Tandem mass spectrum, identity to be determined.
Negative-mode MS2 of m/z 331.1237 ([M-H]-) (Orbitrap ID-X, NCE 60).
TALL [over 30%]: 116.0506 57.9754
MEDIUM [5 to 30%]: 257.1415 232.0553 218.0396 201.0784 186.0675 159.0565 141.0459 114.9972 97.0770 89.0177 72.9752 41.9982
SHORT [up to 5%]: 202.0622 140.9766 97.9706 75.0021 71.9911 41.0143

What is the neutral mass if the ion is [M-H]-? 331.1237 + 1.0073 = 332.1310 Da.
The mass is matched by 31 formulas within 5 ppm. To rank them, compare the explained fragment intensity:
C16H20N4O2S +0.8 ppm, 100%
C13H21FN4O3S -2.6 ppm, 74%
C11H21ClN8S +3.4 ppm, 73%
C14H25N2O3PS -4.1 ppm, 69%
C15H25ClN2O2S -4.7 ppm, 65%
Scoring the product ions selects C16H20N4O2S (mass error +0.8 ppm, RDBE 9).
Taking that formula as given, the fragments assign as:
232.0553 C11H10N3OS-, loss of C5H9NO
218.0396 C10H8N3OS-, loss of C6H11NO
186.0675 C10H8N3O-, loss of C6H11NOS
141.0459 C9H5N2-, loss of C7H14N2O2S
72.9752 C2HOS-, loss of C14H18N4O
57.9754 CNS-, loss of C15H19N3O2
41.9982 CNO-, loss of C15H19N3OS; cyanate
In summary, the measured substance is Nc1[nH]c(SCC(=O)NC(C)(C)C)nc(=O)c1-c1ccccc1, of composition C16H20N4O2S.
